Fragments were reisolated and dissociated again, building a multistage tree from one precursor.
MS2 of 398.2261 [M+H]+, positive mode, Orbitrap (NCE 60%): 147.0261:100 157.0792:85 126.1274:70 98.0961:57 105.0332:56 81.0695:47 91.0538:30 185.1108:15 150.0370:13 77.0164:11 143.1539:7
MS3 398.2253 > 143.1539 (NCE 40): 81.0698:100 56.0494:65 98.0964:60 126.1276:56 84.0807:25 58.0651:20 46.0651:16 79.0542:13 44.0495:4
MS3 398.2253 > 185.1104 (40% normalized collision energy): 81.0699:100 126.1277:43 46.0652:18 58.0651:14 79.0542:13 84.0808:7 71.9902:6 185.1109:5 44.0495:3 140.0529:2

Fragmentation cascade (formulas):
C23H32N3OS+ -(C15H13NOS)-> C8H19N2+
C23H32N3OS+ -(C14H15NO)-> C9H17N2S+
Formula: C23H31N3OS
Smiles: CN(C)C1CCCCC1NC(=S)NC(c1ccccc1)C(O)c1ccccc1
